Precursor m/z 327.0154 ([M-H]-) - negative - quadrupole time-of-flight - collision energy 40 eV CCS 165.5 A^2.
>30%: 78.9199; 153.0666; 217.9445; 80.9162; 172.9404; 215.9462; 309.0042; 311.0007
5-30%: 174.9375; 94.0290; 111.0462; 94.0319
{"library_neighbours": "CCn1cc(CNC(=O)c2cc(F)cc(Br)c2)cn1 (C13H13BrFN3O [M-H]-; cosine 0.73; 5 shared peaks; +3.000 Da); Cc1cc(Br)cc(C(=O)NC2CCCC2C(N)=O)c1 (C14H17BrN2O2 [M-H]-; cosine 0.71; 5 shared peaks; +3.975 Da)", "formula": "C13H14BrFN2O2", "precursor_ion": "C13H13BrFN2O2-", "neutral_losses": "H2O (water) to 309.0042", "groups": "amide, benzene ring, aryl fluoride, aryl bromide", "smiles": "NC(=O)C1CCCC1NC(=O)c1ccc(Br)c(F)c1"}
